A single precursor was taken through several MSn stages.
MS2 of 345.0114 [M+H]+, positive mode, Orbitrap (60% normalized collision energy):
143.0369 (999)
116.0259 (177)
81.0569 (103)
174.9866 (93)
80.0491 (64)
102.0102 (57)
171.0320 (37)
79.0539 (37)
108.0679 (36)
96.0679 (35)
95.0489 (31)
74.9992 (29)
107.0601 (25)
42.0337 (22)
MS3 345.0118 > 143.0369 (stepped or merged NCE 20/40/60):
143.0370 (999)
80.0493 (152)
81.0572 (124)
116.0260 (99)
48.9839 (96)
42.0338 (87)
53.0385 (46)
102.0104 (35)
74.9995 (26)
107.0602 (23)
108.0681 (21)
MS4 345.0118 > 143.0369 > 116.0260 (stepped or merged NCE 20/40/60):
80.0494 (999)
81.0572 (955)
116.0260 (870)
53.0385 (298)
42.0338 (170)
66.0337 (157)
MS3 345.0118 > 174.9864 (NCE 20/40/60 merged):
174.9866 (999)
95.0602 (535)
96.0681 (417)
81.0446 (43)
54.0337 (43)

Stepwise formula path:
C12H15BrClN4O+ -(C6H7BrN2O)-> C6H8ClN2+ -(CHN)-> C5H7ClN+
C12H15BrClN4O+ -(C7H7ClN2O)-> C5H8BrN2+
{"formula": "C12H14BrClN4O", "smiles": "Cc1nn(CC(=O)n2nc(C)c(Br)c2C)c(C)c1Cl"}
